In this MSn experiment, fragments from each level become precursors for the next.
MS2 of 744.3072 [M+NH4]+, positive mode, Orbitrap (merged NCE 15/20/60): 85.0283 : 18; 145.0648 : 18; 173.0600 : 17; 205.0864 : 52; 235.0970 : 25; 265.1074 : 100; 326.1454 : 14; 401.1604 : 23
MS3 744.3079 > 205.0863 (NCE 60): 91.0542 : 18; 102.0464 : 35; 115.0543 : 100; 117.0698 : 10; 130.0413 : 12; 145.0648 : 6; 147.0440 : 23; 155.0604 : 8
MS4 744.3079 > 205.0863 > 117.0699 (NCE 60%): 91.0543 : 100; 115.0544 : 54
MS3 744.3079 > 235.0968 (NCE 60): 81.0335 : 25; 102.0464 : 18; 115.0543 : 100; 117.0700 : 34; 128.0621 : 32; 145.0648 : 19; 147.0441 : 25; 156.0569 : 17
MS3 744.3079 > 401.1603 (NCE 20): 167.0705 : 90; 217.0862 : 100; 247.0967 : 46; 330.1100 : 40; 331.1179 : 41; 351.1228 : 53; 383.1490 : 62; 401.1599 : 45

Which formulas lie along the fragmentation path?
C34H50NO17+ -(C22H37NO14)-> C12H13O3+
C34H50NO17+ -(C21H35NO13)-> C13H15O4+
C34H50NO17+ -(C12H25NO10)-> C22H25O7+
Question: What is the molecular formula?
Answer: C34H46O17
Question: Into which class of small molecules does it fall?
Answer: Lignan glycosides
Question: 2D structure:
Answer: COc1cc(C2OCC3C(c4cc(OC)c(OC5OC(CO)C(O)C(O)C5OC5OC(C)C(O)C(O)C5O)c(OC)c4)OCC23)cc(OC)c1O
